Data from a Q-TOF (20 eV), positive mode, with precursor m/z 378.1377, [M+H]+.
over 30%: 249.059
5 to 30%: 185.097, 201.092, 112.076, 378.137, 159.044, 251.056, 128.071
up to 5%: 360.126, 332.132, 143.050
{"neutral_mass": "377.1297", "formula": "C19H23NO5S", "precursor_ion": "C19H24NO5S+", "name": "1-[(4-propoxynaphthalen-1-yl)sulfonyl]piperidine-4-carboxylic acid", "smiles": "CCCOc1ccc(S(=O)(=O)N2CCC(C(=O)O)CC2)c2ccccc12"}
